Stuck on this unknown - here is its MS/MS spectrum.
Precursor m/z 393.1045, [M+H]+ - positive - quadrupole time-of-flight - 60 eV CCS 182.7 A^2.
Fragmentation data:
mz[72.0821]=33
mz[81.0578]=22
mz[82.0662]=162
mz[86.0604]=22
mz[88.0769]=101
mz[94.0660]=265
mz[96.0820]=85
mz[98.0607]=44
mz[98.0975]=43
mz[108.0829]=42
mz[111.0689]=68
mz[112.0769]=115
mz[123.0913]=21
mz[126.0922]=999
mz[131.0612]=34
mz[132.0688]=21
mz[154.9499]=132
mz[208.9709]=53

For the [M+H]+ case the neutral comes to 393.1045 - 1.0073 = 392.0972 Da.
The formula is C16H21BrN6O (+3.1 ppm, RDBE 9).
Assign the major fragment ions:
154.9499 C6H4Br+, loss of C10H18N6O
126.0922 C7H12NO+, loss of C9H10BrN5
112.0769 C6H10NO+, loss of C10H12BrN5
94.0660 C6H8N+, loss of C10H14BrN5O
82.0662 C5H8N+, loss of C11H14BrN5O
Fragment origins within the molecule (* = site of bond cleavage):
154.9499 *c1ccccc1Br
126.0922 *COC1CCN(C)CC1*
112.0769 *OC1CCN(C)CC1*
94.0660 *C1CCN(C)CC1*
Compound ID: 1-(2-bromophenyl)-5-({6-methyl-octahydro-2H-pyrido[4,3-b][1,4]oxazin-4-yl}methyl)-1H-1,2,3,4-tetrazole; molecular formula C16H21BrN6O; SMILES c1(Br)ccccc1-n1nnnc1CN1CCOC2CCN(C)CC21
FYI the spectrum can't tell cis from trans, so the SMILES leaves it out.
